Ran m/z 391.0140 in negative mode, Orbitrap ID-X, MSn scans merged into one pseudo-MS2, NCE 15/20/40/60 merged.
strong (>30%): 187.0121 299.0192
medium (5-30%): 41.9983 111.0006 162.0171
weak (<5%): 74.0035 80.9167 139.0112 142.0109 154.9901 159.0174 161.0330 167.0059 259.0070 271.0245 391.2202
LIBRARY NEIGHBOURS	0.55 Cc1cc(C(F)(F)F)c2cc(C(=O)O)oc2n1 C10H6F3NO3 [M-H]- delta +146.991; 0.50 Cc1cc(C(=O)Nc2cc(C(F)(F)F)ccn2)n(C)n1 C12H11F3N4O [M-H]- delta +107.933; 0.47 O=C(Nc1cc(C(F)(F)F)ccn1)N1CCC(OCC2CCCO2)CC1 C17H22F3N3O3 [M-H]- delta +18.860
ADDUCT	[M-H]-
NEUTRAL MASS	392.0209
FORMULA	C15H12ClF3N2O3S
FRAGMENTS	111.0006 C6H4Cl-; 41.9983 CNO-
DIAGNOSTIC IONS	41.9983 = cyanate
RDBE	9
GROUPS	amide, sulfone, benzene ring, pyridine, trifluoromethyl, aryl chloride
SMILES	O=C(NCCS(=O)(=O)c1ccc(C(F)(F)F)cn1)c1ccc(Cl)cc1
